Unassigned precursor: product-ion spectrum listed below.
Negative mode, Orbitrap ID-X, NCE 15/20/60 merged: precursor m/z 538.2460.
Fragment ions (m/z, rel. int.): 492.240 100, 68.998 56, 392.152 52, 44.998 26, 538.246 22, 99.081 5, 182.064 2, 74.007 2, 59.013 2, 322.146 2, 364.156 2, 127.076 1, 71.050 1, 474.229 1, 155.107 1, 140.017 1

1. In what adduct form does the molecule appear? [M+HCOO]-
2. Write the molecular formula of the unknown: C26H39NO6S
3. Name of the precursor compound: Epothilone A
4. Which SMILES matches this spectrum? O1C(=O)CC(O)C(C)(C)C(=O)C(C)C(O)C(C)CCCC2OC2CC1C(C)=Cc1csc(C)n1
